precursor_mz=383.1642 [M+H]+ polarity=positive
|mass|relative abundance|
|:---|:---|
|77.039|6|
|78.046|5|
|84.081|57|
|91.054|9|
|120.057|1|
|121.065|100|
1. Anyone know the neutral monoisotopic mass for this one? 382.1562
2. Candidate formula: C18H26N2O5S
3. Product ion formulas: 121.065 C8H9O+; 91.054 C7H7+; 84.081 C5H10N+; 78.046 C6H6+; 77.039 C6H5+
4. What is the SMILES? COc1ccc(CC(=O)N2CCCC(S(=O)(=O)N3CCOCC3)C2)cc1
5. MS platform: Bruker timsTOF Pro 2
6. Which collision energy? 60 eV
7. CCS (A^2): 188.7
